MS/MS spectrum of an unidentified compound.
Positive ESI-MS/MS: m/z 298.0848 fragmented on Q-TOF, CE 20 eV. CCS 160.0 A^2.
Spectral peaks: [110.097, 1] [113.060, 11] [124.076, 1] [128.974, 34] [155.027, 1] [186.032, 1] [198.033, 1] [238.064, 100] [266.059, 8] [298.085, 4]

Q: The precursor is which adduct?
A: [M+H]+
Q: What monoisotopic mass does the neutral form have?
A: 297.0768
Q: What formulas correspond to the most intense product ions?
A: 238.064 C12H13ClNO2+, 128.974 C5H2ClO2+, 113.060 C6H9O2+
Q: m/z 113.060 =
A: C6H9O2+
Q: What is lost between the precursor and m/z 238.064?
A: C2H4O2
Q: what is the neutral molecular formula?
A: C14H16ClNO4
Q: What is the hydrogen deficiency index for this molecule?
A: 7
Q: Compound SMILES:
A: c1(C(=O)N(C2CC2)C2(C(=O)OC)CCC2)ccc(Cl)o1
